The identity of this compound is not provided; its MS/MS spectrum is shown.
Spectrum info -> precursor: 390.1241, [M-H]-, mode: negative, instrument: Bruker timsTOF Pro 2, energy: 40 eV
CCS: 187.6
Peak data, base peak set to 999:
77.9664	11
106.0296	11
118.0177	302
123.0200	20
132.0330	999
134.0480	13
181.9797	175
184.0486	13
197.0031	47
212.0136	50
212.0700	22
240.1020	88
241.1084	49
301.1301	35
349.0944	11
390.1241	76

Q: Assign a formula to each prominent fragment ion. 212.0136 C7H6N3O3S-; 197.0031 C7H5N2O3S-. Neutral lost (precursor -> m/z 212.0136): C10H14N2O. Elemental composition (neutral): C17H21N5O4S. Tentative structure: CCn1cc(C2OCCCC2NS(=O)(=O)c2cnc3onc(C)c3c2)cn1.
